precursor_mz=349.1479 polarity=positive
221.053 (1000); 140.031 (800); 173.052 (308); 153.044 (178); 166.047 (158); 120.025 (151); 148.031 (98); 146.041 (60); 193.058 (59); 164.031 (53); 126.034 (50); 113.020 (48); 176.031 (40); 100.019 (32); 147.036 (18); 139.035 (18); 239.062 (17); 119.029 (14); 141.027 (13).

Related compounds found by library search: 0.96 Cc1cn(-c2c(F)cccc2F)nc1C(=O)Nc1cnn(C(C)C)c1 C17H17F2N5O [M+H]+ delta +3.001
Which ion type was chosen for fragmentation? [M+H]+
Exact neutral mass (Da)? 348.1398
Possible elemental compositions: C17H18F2N4O2 (+2.4 ppm), C11H20N6O7 (+3.7 ppm), C15H24O9 (-4.0 ppm), C20H25FS2 (+7.0 ppm), C10H23F3N6S2 (+8.2 ppm); 70 CHNOPSFCl formulas within 10 ppm
Write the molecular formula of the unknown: C17H18F2N4O2
Deduced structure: Cc1cn(-c2c(F)cccc2F)nc1C(=O)NC1CCC(C(N)=O)C1
Which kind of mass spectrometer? Bruker timsTOF Pro 2
Energy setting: 60 eV
CCS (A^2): 182.0
